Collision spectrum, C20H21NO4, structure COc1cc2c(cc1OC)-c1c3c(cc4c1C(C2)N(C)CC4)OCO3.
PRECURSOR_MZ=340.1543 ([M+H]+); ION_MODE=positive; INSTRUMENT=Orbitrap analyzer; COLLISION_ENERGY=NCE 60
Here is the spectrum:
207.0804,0.22 220.0883,0.32 236.0832,0.39 248.0833,0.29 251.1067,1.00 264.0782,0.23 278.0942,0.26 279.1020,0.33
